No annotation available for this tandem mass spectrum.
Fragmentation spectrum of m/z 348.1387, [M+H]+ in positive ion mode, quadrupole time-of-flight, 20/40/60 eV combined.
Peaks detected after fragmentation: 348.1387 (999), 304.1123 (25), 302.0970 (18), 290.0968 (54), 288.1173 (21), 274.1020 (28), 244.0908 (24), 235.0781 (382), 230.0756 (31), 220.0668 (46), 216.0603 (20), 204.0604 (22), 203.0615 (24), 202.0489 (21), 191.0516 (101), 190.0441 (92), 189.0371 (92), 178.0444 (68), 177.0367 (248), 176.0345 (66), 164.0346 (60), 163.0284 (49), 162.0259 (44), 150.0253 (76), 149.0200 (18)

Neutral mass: 347.1304
Single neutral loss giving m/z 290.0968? C3H6O
Give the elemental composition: C17H21N3O3S
Structural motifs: ester; methoxy; aniline nitrogen; benzene ring; morpholine; thiazole
Give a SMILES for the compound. C1COCCN1c1nc2ccc(NC(C(=O)OC)C3CC3)cc2s1
What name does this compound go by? methyl 2-cyclopropyl-2-{[2-(morpholin-4-yl)-1,3-benzothiazol-6-yl]amino}acetate
